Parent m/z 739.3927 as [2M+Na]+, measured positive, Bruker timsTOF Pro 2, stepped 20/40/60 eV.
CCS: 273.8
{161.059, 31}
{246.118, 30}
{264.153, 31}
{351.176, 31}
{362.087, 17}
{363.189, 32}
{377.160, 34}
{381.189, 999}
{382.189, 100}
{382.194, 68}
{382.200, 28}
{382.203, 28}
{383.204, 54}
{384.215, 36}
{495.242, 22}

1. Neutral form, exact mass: 358.2005
2. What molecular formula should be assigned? C19H26N4O3
3. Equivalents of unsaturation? 9
4. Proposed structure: C(NC(=O)C1CC(=O)N(C2CC2)C1c1cnn(C)c1C)C1=CCCOC1
